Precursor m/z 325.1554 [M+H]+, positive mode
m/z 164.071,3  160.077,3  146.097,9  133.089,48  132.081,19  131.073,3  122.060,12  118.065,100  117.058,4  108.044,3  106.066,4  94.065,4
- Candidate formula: C19H20N2O3
- Top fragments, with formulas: 146.097 C10H12N+, 133.089 C9H11N+, 132.081 C9H10N+, 122.060 C7H8NO+, 118.065 C8H8N+
- Annotated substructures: amide, benzene ring
- Structure, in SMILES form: CC(=O)Nc1ccc(OCC(=O)N2c3ccccc3CC2C)cc1
- Instrument: Bruker timsTOF Pro 2
- Collision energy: 40 eV
- Collision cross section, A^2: 184.8
